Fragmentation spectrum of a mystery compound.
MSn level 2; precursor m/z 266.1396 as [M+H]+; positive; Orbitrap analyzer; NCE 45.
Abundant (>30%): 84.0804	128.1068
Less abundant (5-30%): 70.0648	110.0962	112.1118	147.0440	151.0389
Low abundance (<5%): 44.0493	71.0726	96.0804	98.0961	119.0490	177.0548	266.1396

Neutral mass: 265.1314
Any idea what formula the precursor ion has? C14H20NO4+
Top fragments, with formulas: 151.0389 C8H7O3+, 147.0440 C9H7O2+, 128.1068 C7H14NO+, 112.1118 C7H14N+, 110.0962 C7H12N+, 98.0961 C6H12N+, 84.0804 C5H10N+, 70.0648 C4H8N+
The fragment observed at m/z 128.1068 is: C7H14NO+
Seeing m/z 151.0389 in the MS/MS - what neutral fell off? C6H13NO
Any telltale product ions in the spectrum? 70.0648 = pyrrolinium (proline/pyrrolidine immonium)
Based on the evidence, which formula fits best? C14H19NO4
Determine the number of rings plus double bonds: 6
Substructures: alcohol, tertiary amine, benzene ring, pyrrolidine
What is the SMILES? OC(COc1ccc2c(c1)OCO2)CN1CCCC1
